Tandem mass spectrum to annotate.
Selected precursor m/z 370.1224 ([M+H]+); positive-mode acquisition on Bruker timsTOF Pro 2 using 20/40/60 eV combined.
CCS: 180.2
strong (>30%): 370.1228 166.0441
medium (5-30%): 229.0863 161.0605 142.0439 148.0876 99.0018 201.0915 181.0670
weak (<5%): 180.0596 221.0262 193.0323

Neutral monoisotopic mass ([M+H]+): 370.1224 - 1.0073 = 369.1151 Da
Elemental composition C19H19N3O3S (+1.1 ppm, RDBE 12), picked from 104 formulas within 10 ppm.
Taking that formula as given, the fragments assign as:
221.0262 C11H9O3S+, loss of C8H11N3
193.0323 C10H9O2S+, loss of C9H11N3O
180.0596 C8H10N3S+, loss of C11H10O3
166.0441 C7H8N3S+, loss of C12H12O3
161.0605 C10H9O2+, loss of C9H11N3OS
148.0876 C8H10N3+, loss of C11H10O3S
142.0439 C5H8N3S+, loss of C14H12O3
For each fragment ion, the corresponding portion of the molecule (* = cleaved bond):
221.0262 *SCc1cc(=O)oc2c(C)c(O)ccc12
180.0596 *Sc1nnc(C2CC2)n1CC=C
166.0441 *CSc1nnc(C2CC2)n1C*
161.0605 *c1ccc2c(*)cc(=O)oc2c1C
Annotation: C=CCn1c(SCc2cc(=O)oc3c(C)c(O)ccc23)nnc1C1CC1, C19H19N3O3S
